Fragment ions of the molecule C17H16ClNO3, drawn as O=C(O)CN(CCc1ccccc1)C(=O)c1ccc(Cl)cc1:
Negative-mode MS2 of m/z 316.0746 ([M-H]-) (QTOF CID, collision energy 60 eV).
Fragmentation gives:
s >30% at m/z 111.0010 [C6H4Cl-]; 91.0551 [C7H7-].
m 5-30% at m/z 117.0345; 178.0076 [C9H5ClNO-]; 168.0234 [C8H7ClNO-]; 114.0363.
w <5% at m/z 153.0121 [C8H6ClO-].
CCS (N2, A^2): 178.7
